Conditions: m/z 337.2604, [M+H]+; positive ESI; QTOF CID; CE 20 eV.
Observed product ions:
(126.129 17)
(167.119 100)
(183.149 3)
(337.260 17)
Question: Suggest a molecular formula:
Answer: C18H32N4O2
Question: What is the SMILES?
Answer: COCCn1nc(C)c(CNC(=O)C(C(C)C)N2CCCC2)c1C
Question: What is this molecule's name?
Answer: N-{[1-(2-methoxyethyl)-3,5-dimethyl-1H-pyrazol-4-yl]methyl}-3-methyl-2-(pyrrolidin-1-yl)butanamide
